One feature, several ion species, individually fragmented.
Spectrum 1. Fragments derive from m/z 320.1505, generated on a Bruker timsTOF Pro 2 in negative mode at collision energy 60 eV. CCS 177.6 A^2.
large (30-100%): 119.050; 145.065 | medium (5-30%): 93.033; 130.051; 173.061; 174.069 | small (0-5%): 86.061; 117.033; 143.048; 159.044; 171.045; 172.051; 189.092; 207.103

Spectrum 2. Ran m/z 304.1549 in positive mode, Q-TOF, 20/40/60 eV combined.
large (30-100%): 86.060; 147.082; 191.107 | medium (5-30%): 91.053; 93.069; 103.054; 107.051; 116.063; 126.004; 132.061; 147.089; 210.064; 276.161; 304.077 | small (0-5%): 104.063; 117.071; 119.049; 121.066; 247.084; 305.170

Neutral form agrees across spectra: 321.1578 from 320.1505 as [M-H]-; 321.1582 from 304.1549 as [M+H-H2O]+.
1. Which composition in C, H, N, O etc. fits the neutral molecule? C17H23NO5
2. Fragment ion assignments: from the [M+H-H2O]+ precursor, 191.107 C12H15O2+, 147.089 C6H13NO3+, 147.082 C10H11O+, 91.053 C7H7+, 86.060 C4H8NO+
3. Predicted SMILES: COc1ccc(CCCCC(=O)N2CCOCC2C(=O)O)cc1
